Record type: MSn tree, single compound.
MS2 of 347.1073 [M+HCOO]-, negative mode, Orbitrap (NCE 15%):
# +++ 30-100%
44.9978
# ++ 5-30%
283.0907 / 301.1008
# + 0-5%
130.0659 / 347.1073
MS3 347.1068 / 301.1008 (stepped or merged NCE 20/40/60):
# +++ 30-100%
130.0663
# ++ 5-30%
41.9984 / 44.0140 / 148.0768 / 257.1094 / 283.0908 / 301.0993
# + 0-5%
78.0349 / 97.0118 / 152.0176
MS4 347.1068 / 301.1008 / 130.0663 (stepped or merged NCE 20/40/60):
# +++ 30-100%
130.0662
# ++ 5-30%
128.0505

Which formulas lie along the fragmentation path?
C17H19N2O4S-, minus CH2O2 gives C16H17N2O2S-, minus C7H9NO2S gives C9H8N-
Q: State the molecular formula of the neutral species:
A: C16H18N2O2S
Q: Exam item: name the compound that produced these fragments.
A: 1-[(1R,2S)-2-hydroxy-2,3-dihydro-1H-inden-1-yl]-3-[(5-methylthiophen-2-yl)methyl]urea
Q: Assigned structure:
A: Cc1ccc(CNC(=O)NC2c3ccccc3CC2O)s1
